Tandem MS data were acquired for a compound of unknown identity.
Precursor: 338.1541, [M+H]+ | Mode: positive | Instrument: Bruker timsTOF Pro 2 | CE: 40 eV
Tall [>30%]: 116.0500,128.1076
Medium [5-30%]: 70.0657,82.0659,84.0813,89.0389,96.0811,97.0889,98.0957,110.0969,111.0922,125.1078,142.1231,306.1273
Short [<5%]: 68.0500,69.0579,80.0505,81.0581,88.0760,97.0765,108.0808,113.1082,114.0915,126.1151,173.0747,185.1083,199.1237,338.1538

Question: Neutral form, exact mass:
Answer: 337.1460
Question: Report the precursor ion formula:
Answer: C16H24N3O3S+
Question: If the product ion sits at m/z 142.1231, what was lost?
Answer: C8H8N2O2S
Question: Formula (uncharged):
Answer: C16H23N3O3S
Question: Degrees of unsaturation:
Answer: 7
Question: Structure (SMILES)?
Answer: COCCN1CCCC1CNS(=O)(=O)Cc1cccc(C#N)c1
Question: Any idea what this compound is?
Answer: 1-(3-cyanophenyl)-N-{[1-(2-methoxyethyl)pyrrolidin-2-yl]methyl}methanesulfonamide
